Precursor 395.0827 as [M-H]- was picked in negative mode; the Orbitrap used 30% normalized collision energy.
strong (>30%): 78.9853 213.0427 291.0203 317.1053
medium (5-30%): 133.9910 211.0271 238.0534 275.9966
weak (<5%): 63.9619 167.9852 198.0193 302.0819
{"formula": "C18H21ClN2O4S", "fragments": "317.1053 C17H18ClN2O2-, 291.0203 C10H12ClN2O4S-, 213.0427 C9H10ClN2O2-, 133.9910 C3H4NO3S-, 78.9853 CH3O2S-", "smiles": "COc1ccc(NC(=O)CN(CCc2ccccc2)S(C)(=O)=O)cc1Cl", "name": "N-(3-chloro-4-methoxyphenyl)-2-[(methylsulfonyl)(2-phenylethyl)amino]acetamide"}
